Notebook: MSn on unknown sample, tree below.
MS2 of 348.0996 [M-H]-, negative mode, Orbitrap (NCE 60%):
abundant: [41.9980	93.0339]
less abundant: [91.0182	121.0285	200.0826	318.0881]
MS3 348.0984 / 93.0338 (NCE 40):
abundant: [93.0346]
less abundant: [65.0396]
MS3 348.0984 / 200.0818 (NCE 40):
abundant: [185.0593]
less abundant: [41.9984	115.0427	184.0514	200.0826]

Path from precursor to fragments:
C19H14N3O4-, minus C13H9N3O3 gives C6H5O-
C19H14N3O4-, minus C8H4O3 gives C11H10N3O-
{"formula": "C19H15N3O4", "smiles": "Cn1nc(-c2ccc(NC(=O)c3ccc4c(c3)OCO4)cc2)ccc1=O"}
